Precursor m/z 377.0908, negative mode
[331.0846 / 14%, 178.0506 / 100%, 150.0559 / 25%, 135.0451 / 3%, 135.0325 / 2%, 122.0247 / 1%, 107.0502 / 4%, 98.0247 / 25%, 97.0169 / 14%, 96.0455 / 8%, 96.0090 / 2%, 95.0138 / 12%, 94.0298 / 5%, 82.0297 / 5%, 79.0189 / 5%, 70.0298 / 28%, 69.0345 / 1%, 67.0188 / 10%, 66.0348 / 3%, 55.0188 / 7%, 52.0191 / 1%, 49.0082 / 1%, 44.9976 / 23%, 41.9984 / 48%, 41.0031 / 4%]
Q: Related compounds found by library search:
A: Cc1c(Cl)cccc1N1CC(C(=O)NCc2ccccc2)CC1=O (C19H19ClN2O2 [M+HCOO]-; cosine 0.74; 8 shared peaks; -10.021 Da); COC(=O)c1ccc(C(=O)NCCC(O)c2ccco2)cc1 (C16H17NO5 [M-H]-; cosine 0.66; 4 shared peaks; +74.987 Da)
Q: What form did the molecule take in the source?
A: [M+HCOO]-
Q: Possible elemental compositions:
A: C17H17ClN2O3 (-0.5 ppm), C10H16F4N4O2S (-1.2 ppm), C12H14F2N4O5 (-1.9 ppm), C12H18Cl2N6O (+2.1 ppm), C16H9FN8 (-2.5 ppm); 37 CHNOPSFCl formulas within 5 ppm
Q: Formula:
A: C17H17ClN2O3
Q: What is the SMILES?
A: Cc1ccc(N2CC(C(=O)NCc3ccco3)CC2=O)cc1Cl
Q: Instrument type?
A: Orbitrap ID-X, MSn scans merged into one pseudo-MS2
Q: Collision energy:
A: merged NCE 15/20/40/60
